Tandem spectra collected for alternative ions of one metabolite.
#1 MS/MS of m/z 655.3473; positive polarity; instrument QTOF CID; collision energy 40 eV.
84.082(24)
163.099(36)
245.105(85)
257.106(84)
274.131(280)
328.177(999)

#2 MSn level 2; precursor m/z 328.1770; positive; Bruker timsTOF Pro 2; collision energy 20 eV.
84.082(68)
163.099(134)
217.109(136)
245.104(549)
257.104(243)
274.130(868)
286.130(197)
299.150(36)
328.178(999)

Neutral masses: 327.1700 from 655.3473 as [2M+H]+, 327.1697 from 328.1770 as [M+H]+.
Formula	C17H21N5O2
Fragments	from the [M+H]+ precursor, 286.130 C14H16N5O2+; 274.130 C13H16N5O2+; 257.104 C13H13N4O2+; 245.104 C12H13N4O2+; 217.109 C11H13N4O+
Smiles	Cc1nn(C)c2ncc(NC(=O)C3CC(=O)N(CC4CC4)C3)cc12
Name	1-(cyclopropylmethyl)-N-{1,3-dimethyl-1H-pyrazolo[3,4-b]pyridin-5-yl}-5-oxopyrrolidine-3-carboxamide
